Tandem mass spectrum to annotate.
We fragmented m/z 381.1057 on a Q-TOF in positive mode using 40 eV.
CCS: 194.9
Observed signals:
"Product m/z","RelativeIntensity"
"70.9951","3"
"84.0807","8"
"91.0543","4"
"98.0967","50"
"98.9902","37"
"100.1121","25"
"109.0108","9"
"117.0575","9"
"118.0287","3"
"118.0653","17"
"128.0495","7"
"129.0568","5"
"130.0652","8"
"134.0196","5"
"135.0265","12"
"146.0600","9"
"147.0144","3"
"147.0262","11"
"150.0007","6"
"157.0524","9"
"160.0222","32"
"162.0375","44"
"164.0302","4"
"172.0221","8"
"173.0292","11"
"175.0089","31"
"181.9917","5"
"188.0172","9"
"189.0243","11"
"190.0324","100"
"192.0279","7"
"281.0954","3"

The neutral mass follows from [M+H]+ as 381.1057 - 1.0073 = 380.0984 Da.
Accurate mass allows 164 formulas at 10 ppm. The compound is C16H20N4O3S2 (+1.9 ppm, 9 rings plus double bonds).
Annotated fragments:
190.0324 C10H8NOS+, loss of C6H13N3O2S
162.0375 C9H8NS+, loss of C7H13N3O3S
160.0222 C9H6NS+, loss of C7H15N3O3S
100.1121 C6H14N+, loss of C10H7N3O3S2
98.0967 C6H12N+, loss of C10H9N3O3S2
Note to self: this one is Cc1nnsc1C(=O)Nc1ccc(S(=O)(=O)N2CCC(C)CC2)cc1, C16H20N4O3S2.
